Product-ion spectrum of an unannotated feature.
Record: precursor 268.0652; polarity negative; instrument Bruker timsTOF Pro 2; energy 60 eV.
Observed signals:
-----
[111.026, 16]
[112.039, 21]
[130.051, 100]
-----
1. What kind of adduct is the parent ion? [M-H]-
2. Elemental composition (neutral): C12H15NO4S
3. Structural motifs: carboxylic acid, amide, morpholine, thiophene
4. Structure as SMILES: O=C(O)C1CN(C(=O)CCc2cccs2)CCO1
5. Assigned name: 4-[3-(thiophen-2-yl)propanoyl]morpholine-2-carboxylic acid
